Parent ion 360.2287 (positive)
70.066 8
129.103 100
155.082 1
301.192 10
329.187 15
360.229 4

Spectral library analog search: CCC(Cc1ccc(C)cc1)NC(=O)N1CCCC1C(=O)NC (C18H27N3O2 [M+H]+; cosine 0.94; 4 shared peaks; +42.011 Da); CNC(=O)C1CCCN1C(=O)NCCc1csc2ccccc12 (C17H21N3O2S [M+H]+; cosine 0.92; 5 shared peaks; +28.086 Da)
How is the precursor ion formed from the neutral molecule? [M+H]+
Molecular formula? C20H29N3O3
Mass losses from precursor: CH5N (methylamine) to 329.187
Informative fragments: 70.066 = pyrrolinium (proline/pyrrolidine immonium)
Assigned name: N1-[3-(benzyloxy)-2,2-dimethylcyclobutyl]-N2-methylpyrrolidine-1,2-dicarboxamide
Deduced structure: CNC(=O)C1CCCN1C(=O)NC1CC(OCc2ccccc2)C1(C)C
MS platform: Bruker timsTOF Pro 2
Which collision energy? 20 eV
Collision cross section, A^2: 187.3
